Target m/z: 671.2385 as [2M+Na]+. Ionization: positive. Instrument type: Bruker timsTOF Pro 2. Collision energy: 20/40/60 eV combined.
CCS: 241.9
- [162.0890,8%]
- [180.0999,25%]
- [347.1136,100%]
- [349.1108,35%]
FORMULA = C16H21ClN2O3
FRAGMENTS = 180.0999 C8H15NNaO2+; 162.0890 C8H13NNaO+
SMILES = O=C(O)CCC1CCCCN1C(=O)NCc1cccc(Cl)c1
